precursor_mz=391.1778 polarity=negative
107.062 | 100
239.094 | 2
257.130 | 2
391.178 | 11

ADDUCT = [M-H]-
NEUTRAL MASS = 392.1848
FORMULA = C22H24N4O3
FRAGMENTS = 107.062 C6H7N2-
SMILES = CCCOc1ccc(Oc2ncccc2CNC(=O)Nc2ccncc2C)cc1
INSTRUMENT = Bruker timsTOF Pro 2
COLLISION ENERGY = stepped 20/40/60 eV
CCS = 216.6
